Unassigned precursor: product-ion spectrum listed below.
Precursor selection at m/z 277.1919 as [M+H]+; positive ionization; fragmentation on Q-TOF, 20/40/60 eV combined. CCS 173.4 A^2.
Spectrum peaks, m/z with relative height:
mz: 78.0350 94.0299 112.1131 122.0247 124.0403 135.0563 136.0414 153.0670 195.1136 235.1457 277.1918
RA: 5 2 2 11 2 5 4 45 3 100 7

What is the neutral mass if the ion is [M+H]+? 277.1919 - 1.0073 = 276.1846 Da.
Even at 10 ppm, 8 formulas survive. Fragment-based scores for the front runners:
C9H24N8S +0.6 ppm, 3%
C13H25FN2O3 -1.1 ppm, 3%
C16H24N2O2 +3.1 ppm, 94%
C11H25ClN6 +6.2 ppm, 60%
C9H21FN8O +8.6 ppm, 3%
The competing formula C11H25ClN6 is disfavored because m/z 153.0670, explained by C16H24N2O2 as C7H9N2O2+, is not a subformula ion of it.
We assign C16H24N2O2, which fits the MS/MS peaks best (+3.1 ppm; RDBE = 6).
Annotated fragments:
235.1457 C13H19N2O2+, loss of propene (C3H6)
153.0670 C7H9N2O2+, loss of C9H16
136.0414 C7H6NO2+, loss of C9H19N
135.0563 C7H7N2O+, loss of C9H18O
122.0247 C6H4NO2+, loss of C10H21N
78.0350 C5H4N+, loss of C11H21NO2
It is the C16H24N2O2 compound drawn as CC(C)Oc1ccc(C(=O)N(C)C(C)C2(C)CC2)cn1.
